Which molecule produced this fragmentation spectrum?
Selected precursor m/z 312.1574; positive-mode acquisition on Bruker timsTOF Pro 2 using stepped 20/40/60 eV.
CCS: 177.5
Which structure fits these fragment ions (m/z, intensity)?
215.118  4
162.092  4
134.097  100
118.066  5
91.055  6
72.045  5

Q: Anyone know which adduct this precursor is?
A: [M+H]+
Q: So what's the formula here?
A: C15H17N7O
Q: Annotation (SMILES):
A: CN(C)C(=O)C(c1ccccc1)n1cc(Cn2cncn2)nn1
